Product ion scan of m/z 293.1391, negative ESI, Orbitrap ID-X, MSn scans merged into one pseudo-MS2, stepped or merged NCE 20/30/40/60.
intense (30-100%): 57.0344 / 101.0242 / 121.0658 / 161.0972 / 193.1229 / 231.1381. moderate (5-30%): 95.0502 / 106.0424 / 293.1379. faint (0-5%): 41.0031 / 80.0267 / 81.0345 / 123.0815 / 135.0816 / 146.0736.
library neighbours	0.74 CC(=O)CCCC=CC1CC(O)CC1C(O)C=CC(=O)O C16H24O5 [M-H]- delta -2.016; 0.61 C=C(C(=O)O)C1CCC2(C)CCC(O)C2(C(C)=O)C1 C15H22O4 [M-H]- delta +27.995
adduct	[M-H]-
neutral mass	294.1467
candidate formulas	C16H22O5 (-1.2 ppm), C11H23ClN4O3 (+1.7 ppm), C17H23FOS (+3.4 ppm), C9H22N6O3S (-3.5 ppm), C9H19FN6O4 (+4.1 ppm); 10 CHNOPSFCl formulas within 5 ppm
formula	C16H22O5
precursor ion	C16H21O5-
class	Fatty Acyls / Fatty acids and conjugates
name	(E)-4-hydroxy-4-[4-oxo-2-[(E)-6-oxohept-1-enyl]cyclopentyl]but-2-enoic acid
smiles	C1C(=O)CC(C=CCCCC(C)=O)C1C(O)C=CC(=O)O
